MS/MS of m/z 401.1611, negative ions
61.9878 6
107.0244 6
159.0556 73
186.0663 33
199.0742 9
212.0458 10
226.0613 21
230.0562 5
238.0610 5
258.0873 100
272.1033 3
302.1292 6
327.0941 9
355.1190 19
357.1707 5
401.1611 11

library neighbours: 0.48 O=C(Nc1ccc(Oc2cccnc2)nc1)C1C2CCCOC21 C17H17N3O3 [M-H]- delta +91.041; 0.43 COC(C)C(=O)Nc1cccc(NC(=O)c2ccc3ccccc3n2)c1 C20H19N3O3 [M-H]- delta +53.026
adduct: [M-H]-
formula: C23H22N4O3
fragments: 258.0873 C13H12N3O3-, 226.0613 C12H8N3O2-, 186.0663 C10H8N3O-
smiles: CCOC(=O)c1nn(-c2ccccc2)c(=O)cc1NCCc1c[nH]c2ccccc12
instrument: Orbitrap ID-X
collision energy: 30% (normalized)
